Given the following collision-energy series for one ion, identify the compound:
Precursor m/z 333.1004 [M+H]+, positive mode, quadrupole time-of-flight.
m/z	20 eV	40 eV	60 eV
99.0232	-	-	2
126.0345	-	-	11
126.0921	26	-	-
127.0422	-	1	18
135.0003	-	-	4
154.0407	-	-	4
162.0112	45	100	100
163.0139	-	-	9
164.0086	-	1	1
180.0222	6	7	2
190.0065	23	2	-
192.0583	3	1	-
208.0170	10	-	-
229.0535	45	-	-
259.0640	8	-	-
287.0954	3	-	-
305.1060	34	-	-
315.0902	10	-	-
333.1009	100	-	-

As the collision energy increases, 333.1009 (C17H18ClN2O3+) gives way to 162.0112 (C9H5ClN+) as the dominant ion.
Question: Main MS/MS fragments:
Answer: 315.0902 C17H16ClN2O2+, 305.1060 C16H18ClN2O2+, 229.0535 C13H10ClN2+, 190.0065 C10H5ClNO+, 162.0112 C9H5ClN+, 127.0422 C9H5N+, 126.0921 C7H12NO+, 126.0345 C9H4N+
Question: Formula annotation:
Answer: C17H17ClN2O3
Question: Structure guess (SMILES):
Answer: CC(CN(C(=O)c1ccc2ccc(Cl)cc2n1)C1CC1)C(=O)O
Question: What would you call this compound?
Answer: 3-[1-(7-chloroquinolin-2-yl)-N-cyclopropylformamido]-2-methylpropanoic acid
